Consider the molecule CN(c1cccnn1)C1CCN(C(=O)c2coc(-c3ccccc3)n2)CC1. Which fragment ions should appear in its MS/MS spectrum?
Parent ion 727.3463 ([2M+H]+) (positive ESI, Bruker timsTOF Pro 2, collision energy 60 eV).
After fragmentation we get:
# 30-100%
172.039; 255.114
# 5-30%
201.069
# 0-5%
139.023
